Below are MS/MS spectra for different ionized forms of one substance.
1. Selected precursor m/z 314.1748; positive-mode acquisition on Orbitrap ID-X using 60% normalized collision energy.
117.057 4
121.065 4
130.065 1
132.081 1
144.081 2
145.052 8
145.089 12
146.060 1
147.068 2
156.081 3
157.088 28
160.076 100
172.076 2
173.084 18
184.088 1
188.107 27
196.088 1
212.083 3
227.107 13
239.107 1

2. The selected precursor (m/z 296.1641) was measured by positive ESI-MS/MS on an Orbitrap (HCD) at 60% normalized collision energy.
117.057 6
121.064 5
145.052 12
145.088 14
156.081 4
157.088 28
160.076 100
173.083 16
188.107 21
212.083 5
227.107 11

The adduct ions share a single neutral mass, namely 313.1675 from 314.1748 as [M+H]+, 313.1674 from 296.1641 as [M+H-H2O]+.
Formula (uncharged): C19H23NO3. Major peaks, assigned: from the [M+H-H2O]+ precursor, 188.107 C12H14NO+; 173.083 C11H11NO+; 160.076 C10H10NO+; 157.088 C11H11N+; 145.088 C10H11N+. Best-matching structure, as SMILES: COc1ccc(C(O)(c2ccc(OC)cc2)C2CCCN2)cc1.
